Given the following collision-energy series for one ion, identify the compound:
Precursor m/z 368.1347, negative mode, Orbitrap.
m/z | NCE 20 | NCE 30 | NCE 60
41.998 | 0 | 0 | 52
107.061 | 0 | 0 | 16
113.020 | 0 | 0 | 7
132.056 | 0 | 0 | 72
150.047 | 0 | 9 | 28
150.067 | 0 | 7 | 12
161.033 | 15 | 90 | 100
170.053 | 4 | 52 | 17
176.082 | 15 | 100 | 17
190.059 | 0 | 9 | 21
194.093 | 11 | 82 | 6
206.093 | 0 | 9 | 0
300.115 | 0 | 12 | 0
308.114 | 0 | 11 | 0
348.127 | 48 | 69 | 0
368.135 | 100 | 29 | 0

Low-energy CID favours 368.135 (C16H17F3N5O2-), whereas high-energy CID favours 161.033 (C6H4F3N2-).
Which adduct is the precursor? [M-H]-. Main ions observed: 348.127 C16H16F2N5O2-; 308.114 C16H14N5O2-; 194.093 C9H12N3O2-; 190.059 C7H7F3N3-; 176.082 C9H10N3O-; 170.053 C7H6F2N3-; 161.033 C6H4F3N2-; 150.067 C7H8N3O-. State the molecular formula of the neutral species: C16H18F3N5O2. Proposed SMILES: CC1Cc2c(C(=O)N3CCc4[nH]nc(C(F)(F)F)c4C3)n[nH]c2C(C)O1.
